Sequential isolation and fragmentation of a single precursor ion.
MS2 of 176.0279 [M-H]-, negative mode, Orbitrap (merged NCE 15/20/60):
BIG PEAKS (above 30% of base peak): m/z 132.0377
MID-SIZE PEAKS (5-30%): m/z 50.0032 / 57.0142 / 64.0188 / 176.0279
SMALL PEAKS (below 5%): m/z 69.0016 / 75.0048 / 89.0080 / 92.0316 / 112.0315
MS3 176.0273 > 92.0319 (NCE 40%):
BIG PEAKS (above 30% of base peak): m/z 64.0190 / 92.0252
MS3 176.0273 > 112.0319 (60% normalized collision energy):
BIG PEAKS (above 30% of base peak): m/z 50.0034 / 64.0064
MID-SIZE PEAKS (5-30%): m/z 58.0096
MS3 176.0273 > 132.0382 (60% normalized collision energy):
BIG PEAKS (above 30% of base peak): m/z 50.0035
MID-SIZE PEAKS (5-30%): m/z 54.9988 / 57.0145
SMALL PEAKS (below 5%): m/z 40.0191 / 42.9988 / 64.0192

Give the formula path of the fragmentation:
C5H4F2N3O2- -(CHFO2)-> C4H3FN3-
C5H4F2N3O2- -(CO2)-> C4H4F2N3-
{"formula": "C5H5F2N3O2", "smiles": "n1(C)nnc(C(=O)O)c1C(F)F"}
